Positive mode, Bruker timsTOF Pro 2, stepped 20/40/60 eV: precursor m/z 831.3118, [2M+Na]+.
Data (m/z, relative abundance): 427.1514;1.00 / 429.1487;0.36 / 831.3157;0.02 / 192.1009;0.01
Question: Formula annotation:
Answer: C20H25ClN4O3
